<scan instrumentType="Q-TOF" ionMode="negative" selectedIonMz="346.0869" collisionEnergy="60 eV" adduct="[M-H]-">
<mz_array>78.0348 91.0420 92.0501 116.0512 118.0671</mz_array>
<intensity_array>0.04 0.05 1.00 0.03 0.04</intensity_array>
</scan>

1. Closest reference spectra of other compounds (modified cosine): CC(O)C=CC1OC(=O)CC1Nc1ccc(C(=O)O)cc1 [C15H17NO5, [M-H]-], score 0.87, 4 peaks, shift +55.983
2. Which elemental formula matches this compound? C16H17N3O4S
3. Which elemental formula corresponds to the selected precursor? C16H16N3O4S-
4. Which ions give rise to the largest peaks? 92.0501 C6H6N-; 78.0348 C5H4N-
5. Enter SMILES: C1C(S(=O)(=O)Nc2ccccc2)CN1C(=O)c1cccnc1OC
